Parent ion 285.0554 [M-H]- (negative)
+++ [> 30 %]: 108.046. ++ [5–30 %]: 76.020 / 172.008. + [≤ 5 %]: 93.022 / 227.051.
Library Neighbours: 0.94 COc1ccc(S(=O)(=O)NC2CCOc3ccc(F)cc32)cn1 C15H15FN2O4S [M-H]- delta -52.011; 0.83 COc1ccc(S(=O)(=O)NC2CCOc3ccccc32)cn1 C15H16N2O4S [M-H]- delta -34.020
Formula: C11H14N2O5S
Rdbe: 6
Smiles: C=CCN(CC(=O)O)S(=O)(=O)c1ccc(OC)nc1
Instrument: Bruker timsTOF Pro 2
Collision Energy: 40 eV
Ccs: 162.5
